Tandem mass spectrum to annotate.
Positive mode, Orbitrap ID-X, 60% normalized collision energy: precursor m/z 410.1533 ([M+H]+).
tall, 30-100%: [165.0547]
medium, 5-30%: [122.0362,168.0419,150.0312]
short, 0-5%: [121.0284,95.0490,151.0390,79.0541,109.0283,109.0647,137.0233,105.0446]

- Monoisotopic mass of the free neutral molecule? 409.1460
- Elemental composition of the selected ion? C22H24N3O3S+
- Fragmentation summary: 165.0547 C9H9O3+, 150.0312 C8H6O3+, 122.0362 C7H6O2+
- How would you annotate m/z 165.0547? C9H9O3+
- Which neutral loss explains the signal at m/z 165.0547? C13H15N3S
- What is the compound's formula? C22H23N3O3S
- Note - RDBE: 13
- Which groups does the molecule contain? amide; methoxy; thioether; benzene ring; pyrazole
- Annotation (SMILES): COc1cccc(C(=O)Nc2c3c(nn2-c2cc(C)cc(C)c2)CSC3)c1OC
